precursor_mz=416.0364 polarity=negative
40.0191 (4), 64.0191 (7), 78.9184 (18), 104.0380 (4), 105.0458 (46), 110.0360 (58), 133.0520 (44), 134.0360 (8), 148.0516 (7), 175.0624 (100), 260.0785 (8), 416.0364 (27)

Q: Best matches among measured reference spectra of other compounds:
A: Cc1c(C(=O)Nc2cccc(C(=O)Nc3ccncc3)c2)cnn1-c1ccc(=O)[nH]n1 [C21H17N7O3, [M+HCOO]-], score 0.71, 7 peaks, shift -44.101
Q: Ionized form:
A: [M-H]-
Q: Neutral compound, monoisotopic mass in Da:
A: 417.0437
Q: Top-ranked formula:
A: C17H16BrN5O3
Q: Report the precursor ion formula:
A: C17H15BrN5O3-
Q: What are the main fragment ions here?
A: 260.0785 C11H10N5O3-, 175.0624 C8H7N4O-, 148.0516 C7H6N3O-, 134.0360 C6H4N3O-, 133.0520 C6H5N4-, 78.9184 Br-, 64.0191 C4H2N-, 40.0191 C2H2N-
Q: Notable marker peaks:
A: 78.9184 = bromide
Q: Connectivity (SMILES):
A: Cc1c(C(=O)NCC(O)c2cccc(Br)c2)cnn1-c1ccc(=O)[nH]n1
Q: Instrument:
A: Orbitrap ID-X, MSn scans merged into one pseudo-MS2
Q: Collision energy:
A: merged NCE 20/30/40/60
